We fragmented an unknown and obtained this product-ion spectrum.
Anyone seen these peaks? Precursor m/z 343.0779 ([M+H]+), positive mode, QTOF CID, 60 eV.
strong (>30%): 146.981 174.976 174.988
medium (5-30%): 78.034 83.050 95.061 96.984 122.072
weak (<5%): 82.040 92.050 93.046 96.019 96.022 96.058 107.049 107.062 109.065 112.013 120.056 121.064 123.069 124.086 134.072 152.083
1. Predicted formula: C14H13ClF2N4O2
2. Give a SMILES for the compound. O=C(NCC1CCOC1c1ncn[nH]1)c1cc(F)c(F)cc1Cl
